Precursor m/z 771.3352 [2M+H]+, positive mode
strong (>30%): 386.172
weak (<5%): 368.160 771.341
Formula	C20H23N3O5
Precursor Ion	C40H47N6O10+
Smiles	COc1c(C)c2c(c(O)c1CC=C(C)CCC(=O)Nc1cn[nH]c1)C(=O)OC2
Instrument	Bruker timsTOF Pro 2
Collision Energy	20 eV
Ccs	274.1
